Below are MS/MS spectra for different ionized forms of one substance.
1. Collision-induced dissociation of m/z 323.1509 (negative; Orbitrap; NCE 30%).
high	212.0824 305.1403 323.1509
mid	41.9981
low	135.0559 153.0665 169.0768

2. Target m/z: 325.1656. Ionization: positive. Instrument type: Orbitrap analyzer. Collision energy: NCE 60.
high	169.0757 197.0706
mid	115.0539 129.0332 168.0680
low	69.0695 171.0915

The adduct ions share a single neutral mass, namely 324.1582 from 323.1509 as [M-H]-, 324.1583 from 325.1656 as [M+H]+.
1. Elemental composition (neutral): C18H20N4O2
2. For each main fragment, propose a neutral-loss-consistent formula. from the [M+H]+ precursor, 197.0706 C12H9N2O+; 169.0757 C11H9N2+; 168.0680 C11H8N2+; 129.0332 C9H5O+
3. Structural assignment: Cc1ccc(-c2ccc(C(=O)NC3CCC(C(N)=O)C3)cc2)nn1
